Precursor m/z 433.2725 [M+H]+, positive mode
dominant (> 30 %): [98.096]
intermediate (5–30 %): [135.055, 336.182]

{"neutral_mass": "432.2638", "candidate_formulas": "C23H41ClO5 (+2.2 ppm), C17H34ClFN10 (+2.7 ppm), C25H32N6O (+3.4 ppm), C22H42ClN2O2P (-4.7 ppm); 35 CHNOPSFCl formulas within 5 ppm", "formula": "C25H32N6O", "fragments": "336.182 C19H22N5O+, 98.096 C6H12N+", "class": "Piperazines", "smiles": "CN1CCN(c2ccc(-n3cc(-c4ccncc4OCC4CCNCC4)cn3)cc2)CC1", "name": "MELK-8a", "instrument": "Orbitrap ID-X", "collision_energy": "merged NCE 20/30/60"}
